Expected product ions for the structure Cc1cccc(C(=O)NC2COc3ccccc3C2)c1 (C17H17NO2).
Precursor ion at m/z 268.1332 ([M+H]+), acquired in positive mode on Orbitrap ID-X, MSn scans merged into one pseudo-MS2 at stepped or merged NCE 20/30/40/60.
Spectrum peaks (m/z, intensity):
high, over 30%	65.039, 91.054, 119.049
mid, 5 to 30%	105.070, 109.065, 133.065, 268.134
low, up to 5%	79.054
